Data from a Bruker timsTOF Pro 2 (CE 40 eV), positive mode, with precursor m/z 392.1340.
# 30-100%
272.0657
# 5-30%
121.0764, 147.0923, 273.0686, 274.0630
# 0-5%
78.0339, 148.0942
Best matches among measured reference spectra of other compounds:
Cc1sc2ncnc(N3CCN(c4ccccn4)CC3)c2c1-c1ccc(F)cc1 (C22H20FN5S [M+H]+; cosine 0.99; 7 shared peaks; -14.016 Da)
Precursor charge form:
[M+H]+
Formulas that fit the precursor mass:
C21H18FN5S (+0.1 ppm), C11H23ClFN5O7 (-0.7 ppm), C14H18N9O3P (-0.8 ppm); 127 CHNOPSFCl formulas within 10 ppm
Which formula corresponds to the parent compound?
C21H18FN5S
Peak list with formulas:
272.0657 C14H11FN3S+, 147.0923 C9H11N2+, 121.0764 C7H9N2+
What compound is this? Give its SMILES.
Fc1ccc(-c2csc3ncnc(N4CCN(c5ccccn5)CC4)c23)cc1
